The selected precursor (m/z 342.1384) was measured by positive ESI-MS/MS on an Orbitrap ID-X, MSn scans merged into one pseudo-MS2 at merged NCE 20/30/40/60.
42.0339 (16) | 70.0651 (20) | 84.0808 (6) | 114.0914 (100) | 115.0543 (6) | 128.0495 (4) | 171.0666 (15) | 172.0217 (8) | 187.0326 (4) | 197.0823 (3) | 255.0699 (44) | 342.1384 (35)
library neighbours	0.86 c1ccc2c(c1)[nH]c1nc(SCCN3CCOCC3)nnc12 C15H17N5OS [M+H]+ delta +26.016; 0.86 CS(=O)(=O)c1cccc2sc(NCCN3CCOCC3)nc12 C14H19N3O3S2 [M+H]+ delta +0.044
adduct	[M+H]+
neutral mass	341.1310
formula	C17H19N5OS
groups	tertiary amine, thioether, benzene ring, morpholine, pyrimidine
smiles	c1ccc(-c2cc(SCCN3CCOCC3)n3ncnc3n2)cc1
